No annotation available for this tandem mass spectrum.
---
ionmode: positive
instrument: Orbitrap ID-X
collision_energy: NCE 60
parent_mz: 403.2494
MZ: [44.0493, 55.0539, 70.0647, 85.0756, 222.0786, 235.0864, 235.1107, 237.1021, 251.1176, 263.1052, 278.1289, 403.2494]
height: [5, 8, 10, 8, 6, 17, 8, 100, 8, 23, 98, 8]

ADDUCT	[M+H]+
FORMULA	C25H30N4O
SMILES	COc1ccc(-c2nc(N3CCN(C4CCCCC4)CC3)c3ccccc3n2)cc1
